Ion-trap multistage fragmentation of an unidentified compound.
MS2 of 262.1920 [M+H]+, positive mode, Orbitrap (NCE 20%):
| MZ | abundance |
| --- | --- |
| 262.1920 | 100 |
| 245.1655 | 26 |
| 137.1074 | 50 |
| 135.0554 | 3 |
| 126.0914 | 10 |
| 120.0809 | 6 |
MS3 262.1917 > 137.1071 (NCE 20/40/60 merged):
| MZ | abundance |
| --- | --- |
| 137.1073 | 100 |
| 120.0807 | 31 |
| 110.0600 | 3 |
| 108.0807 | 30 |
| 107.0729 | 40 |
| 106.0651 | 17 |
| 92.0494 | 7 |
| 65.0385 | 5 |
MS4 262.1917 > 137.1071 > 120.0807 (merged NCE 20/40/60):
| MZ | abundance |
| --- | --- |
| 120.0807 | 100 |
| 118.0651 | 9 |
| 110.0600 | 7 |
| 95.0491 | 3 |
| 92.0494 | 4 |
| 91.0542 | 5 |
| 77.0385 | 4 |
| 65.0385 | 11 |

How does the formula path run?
C15H24N3O+ -(C7H11NO)-> C8H13N2+ -(H3N)-> C8H10N+
1. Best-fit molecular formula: C15H23N3O
2. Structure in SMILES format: Cc1ccncc1CCNC(=O)C1CCC(N)CC1
